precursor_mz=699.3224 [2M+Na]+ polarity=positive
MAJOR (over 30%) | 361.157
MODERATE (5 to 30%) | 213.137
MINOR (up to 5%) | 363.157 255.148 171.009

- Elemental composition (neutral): C17H26N2O3S
- Note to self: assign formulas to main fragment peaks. 171.009 C5H8NaO3S+
- Which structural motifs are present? amide; sulfone; aniline nitrogen; benzene ring
- In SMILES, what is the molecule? CCC1CN(C)c2ccccc2CN1C(=O)CS(=O)(=O)C(C)C
- Instrument: Bruker timsTOF Pro 2
- Energy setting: stepped 20/40/60 eV
- CCS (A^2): 252.2
